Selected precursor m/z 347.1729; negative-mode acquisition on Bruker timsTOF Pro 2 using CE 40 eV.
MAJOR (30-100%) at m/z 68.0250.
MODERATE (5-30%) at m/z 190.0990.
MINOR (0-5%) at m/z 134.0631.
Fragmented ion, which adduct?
[M+HCOO]-
What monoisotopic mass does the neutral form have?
302.1743
Q: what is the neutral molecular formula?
C16H22N4O2
Major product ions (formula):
134.0631 C8H8NO-, 68.0250 C2H2N3-
What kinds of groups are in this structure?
amide, benzene ring
Structure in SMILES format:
CC(C)Oc1cccc(C(C)NC(=O)CCn2cncn2)c1
